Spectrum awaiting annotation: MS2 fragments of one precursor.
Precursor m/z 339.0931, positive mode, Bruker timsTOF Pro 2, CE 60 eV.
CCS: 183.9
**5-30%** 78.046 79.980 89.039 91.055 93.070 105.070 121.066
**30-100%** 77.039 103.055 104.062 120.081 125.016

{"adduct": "[M+H]+", "fragments": "125.016 C7H6Cl+; 120.081 C8H10N+; 104.062 C8H8+; 103.055 C8H7+; 91.055 C7H7+; 79.980 H2NO2S+; 78.046 C6H6+; 77.039 C6H5+", "formula": "C16H19ClN2O2S", "rdbe": "8", "groups": "tertiary amine, sulfonamide, benzene ring, aryl chloride", "name": "4-(1-{[(3-chlorophenyl)methyl](methyl)amino}ethyl)benzene-1-sulfonamide", "smiles": "CC(c1ccc(S(N)(=O)=O)cc1)N(C)Cc1cccc(Cl)c1"}
